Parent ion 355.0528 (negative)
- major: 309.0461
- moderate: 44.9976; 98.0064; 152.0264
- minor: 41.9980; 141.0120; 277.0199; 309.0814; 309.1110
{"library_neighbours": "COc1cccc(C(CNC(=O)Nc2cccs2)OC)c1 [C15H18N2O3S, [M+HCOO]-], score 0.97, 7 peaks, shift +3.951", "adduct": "[M+HCOO]-", "candidate_formulas": "C14H15ClN2O2S (+1.0 ppm), C12H8F6N2O (+1.7 ppm), C12H11FN4O3S (+3.3 ppm), C8H16F2O8S (+3.9 ppm); 42 CHNOPSFCl formulas within 5 ppm", "formula": "C14H15ClN2O2S", "fragments": "309.0461 C14H14ClN2O2S-, 277.0199 C13H10ClN2OS-, 98.0064 C4H4NS-", "smiles": "COC(CNC(=O)Nc1cccs1)c1ccccc1Cl", "instrument": "Orbitrap ID-X", "collision_energy": "15% (normalized)"}
